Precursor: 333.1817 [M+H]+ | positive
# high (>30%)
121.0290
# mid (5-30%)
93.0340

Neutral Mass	332.1736
Formula	C18H24N2O4
Rdbe	8
Groups	amide; alcohol; benzene ring; piperidine; prenyl
Smiles	CC(C)=CCOc1cccc(C(=O)N2CCCC(O)(C(N)=O)C2)c1
Instrument	Bruker timsTOF Pro 2
Collision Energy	40 eV
Ccs	185.4
